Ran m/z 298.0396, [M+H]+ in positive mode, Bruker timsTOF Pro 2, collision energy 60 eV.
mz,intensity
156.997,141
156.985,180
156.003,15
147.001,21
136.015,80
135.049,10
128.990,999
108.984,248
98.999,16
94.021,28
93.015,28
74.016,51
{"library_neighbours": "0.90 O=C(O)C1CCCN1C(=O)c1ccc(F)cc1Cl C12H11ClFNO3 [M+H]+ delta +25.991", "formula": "C12H9ClFN3O3", "fragments": "156.985 C7H3ClFO+; 128.990 C6H3ClF+; 108.984 C6H2Cl+", "groups": "ester; amide; methoxy; benzene ring; pyrazole; aryl fluoride; aryl chloride", "smiles": "N(C(=O)c1ccc(F)c(Cl)c1)c1cn[nH]c1C(=O)OC"}
